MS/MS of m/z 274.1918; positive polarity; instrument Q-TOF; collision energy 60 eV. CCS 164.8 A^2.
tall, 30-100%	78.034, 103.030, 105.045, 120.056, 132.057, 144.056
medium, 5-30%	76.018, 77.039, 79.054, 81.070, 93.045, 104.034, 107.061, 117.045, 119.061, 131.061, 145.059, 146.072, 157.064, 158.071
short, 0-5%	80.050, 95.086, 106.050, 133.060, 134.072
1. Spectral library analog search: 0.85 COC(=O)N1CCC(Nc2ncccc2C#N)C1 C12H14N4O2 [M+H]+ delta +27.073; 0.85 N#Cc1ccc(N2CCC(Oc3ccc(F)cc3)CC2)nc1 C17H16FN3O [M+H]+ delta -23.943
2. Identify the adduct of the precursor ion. [M+H]+
3. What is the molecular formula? C16H23N3O
4. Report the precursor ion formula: C16H24N3O+
5. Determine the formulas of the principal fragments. 144.056 C8H6N3+, 132.057 C7H6N3+, 120.056 C6H6N3+, 105.045 C6H5N2+, 103.030 C6H3N2+
6. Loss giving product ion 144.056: C8H18O
7. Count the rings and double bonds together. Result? 7
8. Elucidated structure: CC(C)(C)C1CCC(CO)N(c2ncccc2C#N)C1
